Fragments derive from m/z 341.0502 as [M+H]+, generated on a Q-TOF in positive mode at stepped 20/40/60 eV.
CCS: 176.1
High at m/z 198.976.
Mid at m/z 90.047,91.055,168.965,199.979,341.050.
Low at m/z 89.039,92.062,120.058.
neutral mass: 340.0423
precursor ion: C14H18BrN2O3+
diagnostic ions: 91.055 = benzyl/tropylium
formula: C14H17BrN2O3
rdbe: 7
smiles: COc1cc(Br)cc(CNC(=O)C2(C)CCNC2=O)c1
name: N-[(3-bromo-5-methoxyphenyl)methyl]-3-methyl-2-oxopyrrolidine-3-carboxamide
